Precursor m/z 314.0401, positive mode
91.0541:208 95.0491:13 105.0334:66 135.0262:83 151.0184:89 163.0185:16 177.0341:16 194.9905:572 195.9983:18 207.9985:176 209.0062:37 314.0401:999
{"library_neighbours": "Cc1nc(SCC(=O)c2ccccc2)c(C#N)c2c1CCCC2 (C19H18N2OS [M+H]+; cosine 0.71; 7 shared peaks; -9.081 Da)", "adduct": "[M+H]+", "candidate_formulas": "C17H12ClNOS (0.0 ppm), C9H7F4N3O5 (+2.0 ppm), C8H16N3O4PS2 (+2.7 ppm); 35 CHNOPSFCl formulas within 5 ppm", "formula": "C17H12ClNOS", "fragments": "207.9985 C10H7ClNS+; 135.0262 C8H7S+; 105.0334 C7H5O+; 91.0541 C7H7+", "smiles": "O=C(CSc1ccnc2cc(Cl)ccc12)c1ccccc1", "name": "2-[(7-chloro-4-quinolinyl)sulfanyl]-1-phenylethanone", "instrument": "Orbitrap ID-X", "collision_energy": "merged NCE 20/45/60"}
